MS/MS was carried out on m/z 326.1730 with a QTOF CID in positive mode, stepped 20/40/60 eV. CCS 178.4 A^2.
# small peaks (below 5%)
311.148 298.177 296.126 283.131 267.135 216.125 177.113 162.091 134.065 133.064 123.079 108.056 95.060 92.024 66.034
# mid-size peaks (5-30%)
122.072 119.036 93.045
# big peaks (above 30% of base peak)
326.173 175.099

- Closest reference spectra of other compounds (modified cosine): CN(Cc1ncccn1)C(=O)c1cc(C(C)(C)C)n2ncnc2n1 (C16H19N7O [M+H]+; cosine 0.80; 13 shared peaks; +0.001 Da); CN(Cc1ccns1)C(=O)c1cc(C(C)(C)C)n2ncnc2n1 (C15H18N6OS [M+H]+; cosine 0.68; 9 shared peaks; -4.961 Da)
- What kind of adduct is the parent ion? [M+H]+
- Formulas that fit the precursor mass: C18H22F3NO (+1.2 ppm), C16H19N7O (+1.9 ppm), C15H23F4NO2 (-2.4 ppm), C12H27N3O5S (-4.4 ppm); 33 CHNOPSFCl formulas within 10 ppm
- What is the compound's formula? C16H19N7O
- Fragment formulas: 177.113 C9H13N4+; 175.099 C9H11N4+; 122.072 C6H8N3+; 119.036 C5H3N4+; 93.045 C5H5N2+
- What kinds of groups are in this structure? amide, pyrimidine
- Putative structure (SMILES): CN(Cc1cnccn1)C(=O)c1cc(C(C)(C)C)n2ncnc2n1
